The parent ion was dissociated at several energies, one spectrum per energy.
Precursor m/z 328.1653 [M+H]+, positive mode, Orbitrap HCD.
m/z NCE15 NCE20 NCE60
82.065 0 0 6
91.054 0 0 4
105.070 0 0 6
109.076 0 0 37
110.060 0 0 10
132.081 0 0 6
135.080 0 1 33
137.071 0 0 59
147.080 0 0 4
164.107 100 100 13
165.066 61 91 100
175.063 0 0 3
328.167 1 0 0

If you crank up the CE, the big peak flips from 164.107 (C10H14NO+) to 165.066 (C8H9N2O2+).
{"formula": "C18H21N3O3", "smiles": "COc1cccc2c1CCN(C(=O)Nc1c(C)ccn(C)c1=O)C2"}
